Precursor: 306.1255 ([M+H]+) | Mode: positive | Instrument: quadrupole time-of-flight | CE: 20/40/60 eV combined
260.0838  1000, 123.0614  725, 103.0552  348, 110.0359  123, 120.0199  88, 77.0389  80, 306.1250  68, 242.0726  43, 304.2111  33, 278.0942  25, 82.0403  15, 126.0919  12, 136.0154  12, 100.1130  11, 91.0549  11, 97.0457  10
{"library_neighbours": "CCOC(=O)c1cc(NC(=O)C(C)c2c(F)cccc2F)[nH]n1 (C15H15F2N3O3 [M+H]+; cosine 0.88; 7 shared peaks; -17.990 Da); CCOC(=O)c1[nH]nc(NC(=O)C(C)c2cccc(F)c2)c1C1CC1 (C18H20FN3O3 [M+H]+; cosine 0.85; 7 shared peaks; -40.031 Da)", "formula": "C15H16FN3O3", "fragments": "260.0838 C13H11FN3O2+; 242.0726 C13H9FN3O+; 123.0614 C8H8F+; 77.0389 C6H5+", "neutral_losses": "C2H6O (ethanol) to 260.0838", "name": "ethyl 5-[2-(3-fluorophenyl)propanamido]-1H-pyrazole-3-carboxylate", "smiles": "c1(F)cccc(C(C)C(=O)Nc2cc(C(=O)OCC)n[nH]2)c1"}
